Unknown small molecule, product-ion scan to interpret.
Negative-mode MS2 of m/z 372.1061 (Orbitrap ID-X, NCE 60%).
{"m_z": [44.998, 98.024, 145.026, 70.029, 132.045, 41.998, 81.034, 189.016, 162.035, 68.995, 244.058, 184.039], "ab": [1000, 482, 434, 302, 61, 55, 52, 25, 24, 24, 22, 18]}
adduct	[M+HCOO]-
formula	C16H16F3NO3
smiles	CC(O)(CNC(=O)c1ccccc1C(F)(F)F)Cc1ccco1
